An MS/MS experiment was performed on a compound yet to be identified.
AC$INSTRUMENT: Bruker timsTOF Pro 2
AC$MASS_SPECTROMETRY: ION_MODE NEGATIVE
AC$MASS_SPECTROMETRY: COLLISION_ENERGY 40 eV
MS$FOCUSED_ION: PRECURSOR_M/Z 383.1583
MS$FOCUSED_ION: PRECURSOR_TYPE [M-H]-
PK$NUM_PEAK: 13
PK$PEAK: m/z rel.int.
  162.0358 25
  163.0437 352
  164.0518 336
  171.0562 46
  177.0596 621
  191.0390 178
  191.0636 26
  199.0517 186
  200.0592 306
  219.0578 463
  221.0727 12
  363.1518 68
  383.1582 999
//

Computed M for [M-H]-: 383.1583 + 1.0073 = 384.1656
95 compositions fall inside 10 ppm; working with C22H22F2N2O2 (+1.7 ppm; RDBE 12).
My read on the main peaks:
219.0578 C11H8FN2O2-, loss of C11H13F
200.0592 C11H8N2O2-, loss of C11H13F2
199.0517 C11H7N2O2-, loss of C11H14F2
191.0390 C10H6FNO2-, loss of C12H15FN
177.0596 C10H8FNO-, loss of C12H13FNO
164.0518 C9H7FNO-, loss of C13H14FNO
163.0437 C9H6FNO-, loss of C13H15FNO
For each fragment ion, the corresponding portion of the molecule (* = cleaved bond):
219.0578 *CNC(=O)c1cc2c(cc1F)NC(=O)CC2
200.0592 *CNC(=O)c1cc2c(cc1*)NC(=O)CC2
199.0517 *CNC(=O)c1cc2c(cc1*)NC(=O)CC2
191.0390 *C(=O)c1cc2c(cc1F)NC(=O)CC2
The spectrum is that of 7-fluoro-N-{[1-(4-fluorophenyl)cyclopentyl]methyl}-2-oxo-1,2,3,4-tetrahydroquinoline-6-carboxamide, C22H22F2N2O2, SMILES O=C1CCc2cc(C(=O)NCC3(c4ccc(F)cc4)CCCC3)c(F)cc2N1.
